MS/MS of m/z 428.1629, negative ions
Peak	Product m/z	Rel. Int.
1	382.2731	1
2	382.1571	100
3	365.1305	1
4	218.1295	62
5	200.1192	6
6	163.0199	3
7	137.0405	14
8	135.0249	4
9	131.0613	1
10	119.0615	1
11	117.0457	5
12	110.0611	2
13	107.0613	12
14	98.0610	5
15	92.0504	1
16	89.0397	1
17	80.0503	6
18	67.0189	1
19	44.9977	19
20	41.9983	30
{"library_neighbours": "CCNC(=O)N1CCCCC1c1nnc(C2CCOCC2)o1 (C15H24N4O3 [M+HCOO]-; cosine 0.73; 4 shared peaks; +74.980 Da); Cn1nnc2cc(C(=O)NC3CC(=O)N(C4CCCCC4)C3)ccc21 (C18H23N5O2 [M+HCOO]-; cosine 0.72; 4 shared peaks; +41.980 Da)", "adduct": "[M+HCOO]-", "formula": "C21H22FN3O3", "fragments": "382.1571 C21H21FN3O3-, 218.1295 C12H16N3O-, 200.1192 C12H14N3-, 137.0405 C8H6FO-, 107.0613 C6H7N2-, 98.0610 C5H8NO-, 80.0503 C5H6N-, 41.9983 CNO-", "diagnostic_ions": "41.9983 = cyanate", "smiles": "NC(=O)C1CCN(c2ccccc2NC(=O)C2Cc3cc(F)ccc3O2)CC1", "instrument": "Orbitrap ID-X, MSn scans merged into one pseudo-MS2", "collision_energy": "stepped or merged NCE 15/20/40/60"}
